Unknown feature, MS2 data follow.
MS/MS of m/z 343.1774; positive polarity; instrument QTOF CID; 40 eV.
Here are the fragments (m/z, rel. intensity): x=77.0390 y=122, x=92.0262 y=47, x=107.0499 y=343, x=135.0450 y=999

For [M+H]+ the neutral molecule weighs 343.1774 - 1.0073 = 342.1701.
47 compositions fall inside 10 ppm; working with C18H22N4O3 (+2.7 ppm; RDBE 10).
Sub-formulas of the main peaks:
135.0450 C8H7O2+, loss of C10H16N4O; methylenedioxybenzyl or methoxybenzoyl
107.0499 C7H7O+, loss of C11H16N4O2
92.0262 C4H2N3+, loss of C14H21NO3
77.0390 C6H5+, loss of C12H18N4O3; phenyl
Annotation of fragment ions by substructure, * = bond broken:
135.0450 *C(=O)c1cccc(OC)c1
107.0499 *c1cccc(OC)c1
77.0390 *c1cccc(*)c1
Answer: 1-(3-cyclopropyl-1,2,4-oxadiazol-5-yl)-4-(3-methoxybenzoyl)-1,4-diazepane; C18H22N4O3; COc1cccc(C(=O)N2CCCN(c3nc(C4CC4)no3)CC2)c1
